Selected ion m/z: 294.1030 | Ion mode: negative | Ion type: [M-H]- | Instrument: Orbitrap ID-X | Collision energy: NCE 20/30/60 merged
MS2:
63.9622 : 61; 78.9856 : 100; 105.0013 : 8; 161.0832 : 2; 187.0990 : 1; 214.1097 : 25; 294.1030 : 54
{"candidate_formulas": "C12H17N5O2S (-0.1 ppm), C9H18FN5O3S (-3.9 ppm), C11H21NO6S (+4.5 ppm); 14 CHNOPSFCl formulas within 5 ppm", "formula": "C12H17N5O2S", "fragments": "214.1097 C11H12N5-, 105.0013 C3H5O2S-, 78.9856 CH3O2S-, 63.9622 O2S-", "smiles": "CCCc1cc(N2CC(S(C)(=O)=O)C2)n2ncnc2n1", "name": "3-methanesulfonyl-1-{5-propyl-[1,2,4]triazolo[1,5-a]pyrimidin-7-yl}azetidine"}
